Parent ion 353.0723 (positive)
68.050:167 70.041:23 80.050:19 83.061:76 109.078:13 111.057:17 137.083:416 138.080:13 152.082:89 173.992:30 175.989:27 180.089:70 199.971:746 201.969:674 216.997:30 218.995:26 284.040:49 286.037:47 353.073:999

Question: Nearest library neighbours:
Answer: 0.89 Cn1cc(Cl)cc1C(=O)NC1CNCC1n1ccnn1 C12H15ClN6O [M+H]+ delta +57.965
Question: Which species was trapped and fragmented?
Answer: [M+H]+
Question: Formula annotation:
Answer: C13H17BrN6O
Question: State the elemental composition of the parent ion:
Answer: C13H18BrN6O+
Question: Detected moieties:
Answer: amide, secondary amine, pyrrolidine, aryl bromide
Question: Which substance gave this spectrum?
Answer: 4-bromo-1-ethyl-N-[(3R,4S)-4-(1H-1,2,3-triazol-1-yl)pyrrolidin-3-yl]-1H-pyrrole-2-carboxamide
Question: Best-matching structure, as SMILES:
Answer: CCn1cc(Br)cc1C(=O)NC1CNCC1n1ccnn1
Question: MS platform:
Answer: Bruker timsTOF Pro 2
Question: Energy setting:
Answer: 20 eV
Question: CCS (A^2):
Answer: 174.8
